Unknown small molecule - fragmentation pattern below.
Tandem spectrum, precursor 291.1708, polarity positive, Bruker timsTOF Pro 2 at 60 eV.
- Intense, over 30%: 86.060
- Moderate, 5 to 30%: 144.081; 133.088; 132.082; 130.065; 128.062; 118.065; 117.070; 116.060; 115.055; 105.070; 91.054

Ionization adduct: [M+H]+
Best-fit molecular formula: C16H22N2O3
Which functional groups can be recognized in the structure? amide; secondary amine; benzene ring; morpholine
Report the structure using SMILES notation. Cc1ccccc1C1CN(C(=O)C2CNCCO2)CCO1
